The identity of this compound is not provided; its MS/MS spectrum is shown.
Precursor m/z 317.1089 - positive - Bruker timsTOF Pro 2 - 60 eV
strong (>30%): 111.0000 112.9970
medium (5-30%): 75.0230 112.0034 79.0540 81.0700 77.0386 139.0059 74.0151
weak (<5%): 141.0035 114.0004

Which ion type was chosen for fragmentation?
[M+H]+
Candidate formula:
C14H21ClN2O2S
Write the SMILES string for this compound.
CN(C)C1(CNS(=O)(=O)c2ccccc2Cl)CCCC1
